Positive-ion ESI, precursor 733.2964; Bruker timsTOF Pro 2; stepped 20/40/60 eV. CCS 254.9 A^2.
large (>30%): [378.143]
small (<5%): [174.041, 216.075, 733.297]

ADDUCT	[2M+Na]+
NEUTRAL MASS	355.1532
FORMULA	C19H21N3O4
FRAGMENTS	378.143 C19H21N3NaO4+
SMILES	c1(C)cc(OCC(=O)N2CC3CC2C3c2ocnc2C(N)=O)ccc1C
